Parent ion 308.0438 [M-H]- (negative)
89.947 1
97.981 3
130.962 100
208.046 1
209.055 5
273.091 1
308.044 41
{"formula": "C12H12FN5S2", "precursor_ion": "C12H11FN5S2-", "fragments": "209.055 C10H10FN2S-, 130.962 C2HN3S2-", "smiles": "CCn1c(CSc2nnc(N)s2)nc2c(F)cccc21", "instrument": "Bruker timsTOF Pro 2", "collision_energy": "20 eV", "ccs": "165.2"}
